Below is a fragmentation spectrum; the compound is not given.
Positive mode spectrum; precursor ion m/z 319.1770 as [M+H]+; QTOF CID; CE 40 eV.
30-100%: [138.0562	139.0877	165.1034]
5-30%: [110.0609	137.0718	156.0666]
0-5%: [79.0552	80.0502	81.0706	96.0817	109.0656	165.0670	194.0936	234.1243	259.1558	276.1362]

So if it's [M+H]+, the molecule itself is 319.1770 - 1.0073 = 318.1697 Da.
My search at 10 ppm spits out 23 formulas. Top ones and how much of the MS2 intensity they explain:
C16H22N4O3 +1.7 ppm, 98%
C13H23FN4O4 -1.9 ppm, 95%
C10H23N8O2P +4.9 ppm, 97%
C9H19FN10O2 +6.5 ppm, 97%
Fragment-based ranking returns C16H22N4O3; error = +1.7 ppm, RDBE = 8.
Diagnostic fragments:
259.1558 C14H19N4O+, loss of C2H4O2
165.1034 C9H13N2O+, loss of C7H10N2O2
139.0877 C7H11N2O+, loss of C9H12N2O2
138.0562 C7H8NO2+, loss of C9H15N3O
137.0718 C7H9N2O+, loss of C9H14N2O2
110.0609 C6H8NO+, loss of C10H15N3O2
Portions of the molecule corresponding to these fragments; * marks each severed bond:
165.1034 *CCCC(c1nnc(C)o1)C(*)C
138.0562 *C(=O)c1coc(CCC)n1
110.0609 *c1coc(CCC)n1
Pretty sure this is n1nc(C2CCCN(C(=O)c3coc(CCC)n3)C2C)oc1C - formula checks out as C16H22N4O3.
